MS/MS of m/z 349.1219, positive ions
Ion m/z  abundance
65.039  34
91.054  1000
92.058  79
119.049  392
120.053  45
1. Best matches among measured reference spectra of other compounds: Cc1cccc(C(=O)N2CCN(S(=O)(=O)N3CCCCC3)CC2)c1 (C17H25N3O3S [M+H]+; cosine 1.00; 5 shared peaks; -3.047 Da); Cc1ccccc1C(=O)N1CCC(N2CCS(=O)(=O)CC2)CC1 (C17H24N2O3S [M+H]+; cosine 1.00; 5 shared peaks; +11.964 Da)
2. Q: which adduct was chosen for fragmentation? [M+H]+
3. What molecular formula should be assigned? C17H20N2O4S
4. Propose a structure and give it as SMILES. COc1ccc(NC(=O)c2cccc(C)c2)cc1S(=O)(=O)N(C)C
5. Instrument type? Bruker timsTOF Pro 2
6. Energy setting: 60 eV
7. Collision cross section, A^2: 187.0
